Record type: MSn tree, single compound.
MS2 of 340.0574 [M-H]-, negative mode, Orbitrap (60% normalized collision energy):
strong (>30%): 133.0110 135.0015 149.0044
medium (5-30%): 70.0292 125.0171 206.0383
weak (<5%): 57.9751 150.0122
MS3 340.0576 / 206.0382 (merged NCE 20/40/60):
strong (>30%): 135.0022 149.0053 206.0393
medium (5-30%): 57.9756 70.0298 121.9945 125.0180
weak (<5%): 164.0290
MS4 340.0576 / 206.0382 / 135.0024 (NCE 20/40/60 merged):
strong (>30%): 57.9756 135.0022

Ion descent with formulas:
C17H14N3OS2-, minus C8H6S gives C9H8N3OS-, minus C3H5NO gives C6H3N2S-
Q: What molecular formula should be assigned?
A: C17H15N3OS2
Q: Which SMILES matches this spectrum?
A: CC(O)(CNc1nc2cnccc2s1)c1cc2ccccc2s1
Q: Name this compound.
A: 2-(1-benzothiophen-2-yl)-1-({[1,3]thiazolo[4,5-c]pyridin-2-yl}amino)propan-2-ol
